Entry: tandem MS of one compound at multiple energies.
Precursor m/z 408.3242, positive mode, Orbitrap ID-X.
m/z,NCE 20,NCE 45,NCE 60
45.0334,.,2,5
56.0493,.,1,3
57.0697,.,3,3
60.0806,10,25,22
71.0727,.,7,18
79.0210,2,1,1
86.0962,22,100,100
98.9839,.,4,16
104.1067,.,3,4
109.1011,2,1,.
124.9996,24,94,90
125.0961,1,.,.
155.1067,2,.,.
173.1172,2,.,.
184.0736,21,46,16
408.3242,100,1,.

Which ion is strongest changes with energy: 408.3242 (C21H47NO4P+) at the low end, 86.0962 (C5H12N+) at the high end.
Precursor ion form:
[M]+
Which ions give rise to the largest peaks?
184.0736 C5H15NO4P+, 124.9996 C2H6O4P+, 98.9839 H4O4P+, 86.0962 C5H12N+, 71.0727 C4H9N+, 60.0806 C3H10N+
Formula:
C21H47NO4P+
What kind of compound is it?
Organic nitrogen compounds > Organonitrogen compounds > Quaternary ammonium salts
Propose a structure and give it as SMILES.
CCCCCCCCCCCCCCCCOP(=O)(O)OCC[N+](C)(C)C
What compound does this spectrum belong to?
Miltefosine
Where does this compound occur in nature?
Xenorhabdus nematophila, Carica papaya
